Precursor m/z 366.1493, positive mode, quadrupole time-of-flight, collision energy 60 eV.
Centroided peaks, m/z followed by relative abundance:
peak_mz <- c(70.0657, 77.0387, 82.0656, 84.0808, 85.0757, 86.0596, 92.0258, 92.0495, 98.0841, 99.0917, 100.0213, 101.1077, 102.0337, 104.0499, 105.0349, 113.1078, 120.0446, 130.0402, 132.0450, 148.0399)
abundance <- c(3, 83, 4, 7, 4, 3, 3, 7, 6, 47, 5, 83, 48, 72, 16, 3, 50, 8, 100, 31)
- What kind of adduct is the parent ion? [M+H]+
- How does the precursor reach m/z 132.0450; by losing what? C9H18N2O3S
- State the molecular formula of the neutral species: C17H23N3O4S
- how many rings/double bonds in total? 8
- SMILES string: n1oc2ccccc2c1CS(=O)(=O)N1CCCN(C(=O)C(C)C)CC1
- Name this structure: 1-{4-[(1,2-benzoxazol-3-yl)methanesulfonyl]-1,4-diazepan-1-yl}-2-methylpropan-1-one
